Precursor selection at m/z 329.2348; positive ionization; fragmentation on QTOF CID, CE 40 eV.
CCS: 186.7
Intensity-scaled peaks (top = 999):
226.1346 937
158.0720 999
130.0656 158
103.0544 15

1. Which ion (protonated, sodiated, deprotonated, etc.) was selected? [M+H]+
2. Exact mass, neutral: 328.2263
3. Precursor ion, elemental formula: C19H29N4O+
4. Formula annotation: C19H28N4O
5. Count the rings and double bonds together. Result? 8
6. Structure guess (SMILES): CC(C)C(O)CNCc1cn(C2CCCC2)nc1-c1ccccn1
